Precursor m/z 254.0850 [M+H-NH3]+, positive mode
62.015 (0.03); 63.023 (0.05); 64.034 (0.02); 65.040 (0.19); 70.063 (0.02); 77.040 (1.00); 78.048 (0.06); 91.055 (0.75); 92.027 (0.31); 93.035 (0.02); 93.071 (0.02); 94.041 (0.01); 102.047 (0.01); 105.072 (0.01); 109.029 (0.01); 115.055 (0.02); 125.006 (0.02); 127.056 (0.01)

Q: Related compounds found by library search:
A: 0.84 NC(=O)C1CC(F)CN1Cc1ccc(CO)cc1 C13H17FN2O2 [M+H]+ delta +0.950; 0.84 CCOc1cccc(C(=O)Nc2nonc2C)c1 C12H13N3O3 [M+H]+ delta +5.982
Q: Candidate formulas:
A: C12H18N2O3S (+1.7 ppm), C12H16ClFN4 (-1.8 ppm), C12H15FN2O4 (+9.9 ppm); 28 CHNOPSFCl formulas within 10 ppm
Q: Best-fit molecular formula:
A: C12H18N2O3S
Q: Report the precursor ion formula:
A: C12H16NO3S+
Q: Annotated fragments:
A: 92.027 C6H4O+; 91.055 C7H7+; 77.040 C6H5+
Q: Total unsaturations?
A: 5
Q: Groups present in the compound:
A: primary amine, sulfonamide, benzene ring
Q: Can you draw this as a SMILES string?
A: C(C)Oc1cccc(S(=O)(=O)NC2CC(N)C2)c1
Q: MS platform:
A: Bruker timsTOF Pro 2
Q: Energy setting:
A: 60 eV
Q: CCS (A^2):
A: 157.6
